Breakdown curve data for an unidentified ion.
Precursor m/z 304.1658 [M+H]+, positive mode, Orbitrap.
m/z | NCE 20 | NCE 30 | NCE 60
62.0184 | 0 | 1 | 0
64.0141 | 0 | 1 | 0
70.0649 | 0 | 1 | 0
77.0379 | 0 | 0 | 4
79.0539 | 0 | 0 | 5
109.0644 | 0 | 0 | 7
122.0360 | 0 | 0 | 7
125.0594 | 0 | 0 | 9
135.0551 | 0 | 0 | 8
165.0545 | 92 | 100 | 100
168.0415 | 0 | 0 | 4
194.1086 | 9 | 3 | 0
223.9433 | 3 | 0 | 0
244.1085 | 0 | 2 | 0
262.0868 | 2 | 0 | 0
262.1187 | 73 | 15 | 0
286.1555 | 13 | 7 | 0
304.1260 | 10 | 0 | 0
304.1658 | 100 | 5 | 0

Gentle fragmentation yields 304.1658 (C16H22N3O3+) as the main ion, while stronger fragmentation makes 165.0545 (C9H9O3+) the main ion.
Fragments: 286.1555 C16H20N3O2+, 262.1187 C13H16N3O3+, 165.0545 C9H9O3+
Formula: C16H21N3O3
Smiles: COc1ccc(OC)c(C(=O)Nc2cc(C)nn2C(C)C)c1
